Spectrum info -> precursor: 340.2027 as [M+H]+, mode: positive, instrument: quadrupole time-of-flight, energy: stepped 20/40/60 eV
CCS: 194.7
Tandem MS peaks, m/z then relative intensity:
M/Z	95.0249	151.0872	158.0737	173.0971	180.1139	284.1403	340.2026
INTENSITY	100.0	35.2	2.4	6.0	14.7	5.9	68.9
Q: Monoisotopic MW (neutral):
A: 339.1947
Q: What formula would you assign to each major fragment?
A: 284.1403 C16H18N3O2+; 180.1139 C9H14N3O+; 173.0971 C12H13O+; 151.0872 C8H11N2O+; 95.0249 C4H3N2O+
Q: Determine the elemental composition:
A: C20H25N3O2
Q: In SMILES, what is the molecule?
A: COc1ccc(C2=CCN(C(=O)c3cnn(C(C)(C)C)c3)CC2)cc1
